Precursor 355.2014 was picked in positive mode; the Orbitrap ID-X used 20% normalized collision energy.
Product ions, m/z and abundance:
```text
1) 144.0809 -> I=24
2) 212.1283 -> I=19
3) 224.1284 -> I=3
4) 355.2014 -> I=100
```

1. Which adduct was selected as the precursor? [M+H]+
2. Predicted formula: C21H26N2O3
3. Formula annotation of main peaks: 224.1284 C12H18NO3+, 212.1283 C11H18NO3+, 144.0809 C10H10N+
4. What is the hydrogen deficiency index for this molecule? 10
5. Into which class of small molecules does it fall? Alkaloids and derivatives / Yohimbine alkaloids
6. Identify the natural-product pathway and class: Alkaloids > Tryptophan alkaloids > Yohimbine-like alkaloids
7. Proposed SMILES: COC(=O)C1C(O)CCC2CN3CCc4c([nH]c5ccccc45)C3CC21
